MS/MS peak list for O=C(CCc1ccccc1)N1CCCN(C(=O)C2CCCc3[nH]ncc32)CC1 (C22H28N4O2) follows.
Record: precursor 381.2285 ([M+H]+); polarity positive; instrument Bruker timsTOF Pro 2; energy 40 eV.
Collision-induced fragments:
94.0650(0.034), 101.1073(0.363), 105.0697(0.064), 121.0762(1.000), 190.1228(0.105), 206.1291(0.035), 233.1650(0.199), 249.1717(0.116)
